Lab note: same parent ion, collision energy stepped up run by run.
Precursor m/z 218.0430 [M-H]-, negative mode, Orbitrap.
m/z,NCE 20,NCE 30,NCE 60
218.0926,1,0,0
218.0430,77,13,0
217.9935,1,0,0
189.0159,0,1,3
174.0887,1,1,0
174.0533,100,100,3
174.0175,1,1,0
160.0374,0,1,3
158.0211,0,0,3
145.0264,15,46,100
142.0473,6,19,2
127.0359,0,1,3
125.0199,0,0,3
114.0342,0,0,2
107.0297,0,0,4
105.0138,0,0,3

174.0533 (C8H7F3N-) dominates at low energy and 145.0264 (C7H4F3-) at high energy.
- What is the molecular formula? C9H8F3NO2
- Structure, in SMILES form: O=C(O)CNc1cccc(C(F)(F)F)c1
